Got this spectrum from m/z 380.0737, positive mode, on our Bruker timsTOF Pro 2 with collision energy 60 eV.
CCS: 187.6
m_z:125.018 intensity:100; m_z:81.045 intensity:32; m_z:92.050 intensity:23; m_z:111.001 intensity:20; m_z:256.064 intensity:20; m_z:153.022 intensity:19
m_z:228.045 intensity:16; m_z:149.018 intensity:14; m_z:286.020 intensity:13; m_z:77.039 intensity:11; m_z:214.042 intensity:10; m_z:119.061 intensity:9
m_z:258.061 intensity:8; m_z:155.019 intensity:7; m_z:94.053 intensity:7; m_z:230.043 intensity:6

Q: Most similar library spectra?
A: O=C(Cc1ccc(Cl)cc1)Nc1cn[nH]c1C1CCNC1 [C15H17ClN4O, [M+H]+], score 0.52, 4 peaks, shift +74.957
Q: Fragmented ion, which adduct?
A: [M+H]+
Q: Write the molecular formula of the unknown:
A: C19H14ClN5S
Q: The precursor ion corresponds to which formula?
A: C19H15ClN5S+
Q: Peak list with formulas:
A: 286.020 C14H9ClN3S+, 256.064 C14H11ClN3+, 94.053 C5H6N2+, 81.045 C4H5N2+, 77.039 C6H5+
Q: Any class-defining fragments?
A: 77.039 = phenyl
Q: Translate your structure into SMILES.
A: Clc1ccc(-c2nnc(SCc3ncccn3)n2-c2ccccc2)cc1
